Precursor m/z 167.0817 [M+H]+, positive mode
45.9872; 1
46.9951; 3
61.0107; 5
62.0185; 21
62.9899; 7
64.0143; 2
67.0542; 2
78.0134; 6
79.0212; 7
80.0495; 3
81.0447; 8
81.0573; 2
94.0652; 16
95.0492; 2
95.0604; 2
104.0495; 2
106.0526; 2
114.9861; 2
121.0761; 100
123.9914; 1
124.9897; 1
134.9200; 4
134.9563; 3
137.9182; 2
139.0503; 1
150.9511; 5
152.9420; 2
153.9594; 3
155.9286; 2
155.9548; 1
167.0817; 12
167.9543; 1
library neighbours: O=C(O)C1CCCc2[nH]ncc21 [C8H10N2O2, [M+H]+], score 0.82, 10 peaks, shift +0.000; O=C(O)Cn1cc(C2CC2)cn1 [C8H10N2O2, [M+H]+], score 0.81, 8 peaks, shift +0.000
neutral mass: 166.0742
candidate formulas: C8H10N2O2 (+1.2 ppm)
formula: C8H10N2O2
fragments: 121.0761 C7H9N2+; 81.0447 C4H5N2+
groups: carboxylic acid; pyrazole
smiles: O=C(O)Cn1ccc(C2CC2)n1
instrument: Orbitrap ID-X
collision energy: NCE 30%
